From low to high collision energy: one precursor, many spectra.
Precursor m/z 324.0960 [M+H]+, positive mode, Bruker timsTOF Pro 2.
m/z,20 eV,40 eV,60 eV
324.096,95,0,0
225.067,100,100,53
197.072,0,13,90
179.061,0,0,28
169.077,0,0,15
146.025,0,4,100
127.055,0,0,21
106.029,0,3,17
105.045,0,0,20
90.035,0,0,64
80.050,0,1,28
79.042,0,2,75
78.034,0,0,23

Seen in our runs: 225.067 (C13H9N2O2+) tops the low-energy scan, 146.025 (C8H4NO2+) tops the high-energy scan.
fragments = 225.067 C13H9N2O2+, 179.061 C9H8FN2O+, 146.025 C8H4NO2+, 90.035 C3H5FNO+, 80.050 C5H6N+, 79.042 C5H5N+, 78.034 C5H4N+
formula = C15H12F3N3O2
smiles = O=C(Nc1ccccc1C(=O)NCC(F)(F)F)c1ccncc1
name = N-{2-[(2,2,2-trifluoroethyl)carbamoyl]phenyl}pyridine-4-carboxamide
